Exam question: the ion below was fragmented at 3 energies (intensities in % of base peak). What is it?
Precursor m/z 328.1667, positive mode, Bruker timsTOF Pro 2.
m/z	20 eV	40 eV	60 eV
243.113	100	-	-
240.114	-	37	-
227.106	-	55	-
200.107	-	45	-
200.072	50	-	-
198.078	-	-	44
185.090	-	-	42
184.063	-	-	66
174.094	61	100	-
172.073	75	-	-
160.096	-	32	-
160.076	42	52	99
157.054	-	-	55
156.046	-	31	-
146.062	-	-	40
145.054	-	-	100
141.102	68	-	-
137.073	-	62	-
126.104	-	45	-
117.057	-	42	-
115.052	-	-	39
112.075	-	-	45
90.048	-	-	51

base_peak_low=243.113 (C14H15N2O2+); base_peak_high=145.054 (C9H7NO+)
1. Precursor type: [M+H]+
2. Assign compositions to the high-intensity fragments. 243.113 C14H15N2O2+, 240.114 C14H14N3O+, 200.072 C12H10NO2+, 198.078 C12H10N2O+, 184.063 C11H8N2O+, 160.076 C10H10NO+, 157.054 C10H7NO+, 156.046 C10H6NO+
3. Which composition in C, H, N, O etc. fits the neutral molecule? C18H21N3O3
4. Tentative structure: COc1ccc2[nH]cc(CC(=O)N3CCN(C(=O)C4CC4)C3)c2c1
